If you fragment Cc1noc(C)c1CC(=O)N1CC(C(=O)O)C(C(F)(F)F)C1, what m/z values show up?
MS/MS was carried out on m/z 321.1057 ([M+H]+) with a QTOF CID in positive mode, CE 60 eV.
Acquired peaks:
82.066 = 7 C5H8N+ | 89.020 = 33 C4H3F2+ | 91.036 = 25 C4H5F2+ | 98.041 = 73 | 101.020 = 13 C5H3F2+ | 109.027 = 45 C4H4F3+ | 110.061 = 11 | 116.031 = 18 | 118.047 = 10 C5H6F2N+ | 136.038 = 16 C5H5F3N+ | 137.021 = 13 C5H4F3O+ | 138.054 = 100 C5H7F3N+
